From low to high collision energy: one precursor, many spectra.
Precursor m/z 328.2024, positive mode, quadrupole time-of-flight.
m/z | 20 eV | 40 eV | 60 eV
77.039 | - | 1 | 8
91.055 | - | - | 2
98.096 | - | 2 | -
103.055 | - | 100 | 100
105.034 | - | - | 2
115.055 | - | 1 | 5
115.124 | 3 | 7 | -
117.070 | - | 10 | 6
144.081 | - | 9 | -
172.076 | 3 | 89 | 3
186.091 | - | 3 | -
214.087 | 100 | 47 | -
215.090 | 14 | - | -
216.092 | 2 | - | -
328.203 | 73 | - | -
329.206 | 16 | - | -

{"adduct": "[M+H]+", "fragments": "214.087 C13H12NO2+, 172.076 C11H10NO+", "formula": "C19H25N3O2", "smiles": "Cc1nc(CCC(=O)N2CC(C)NC(C)C2)oc1-c1ccccc1"}
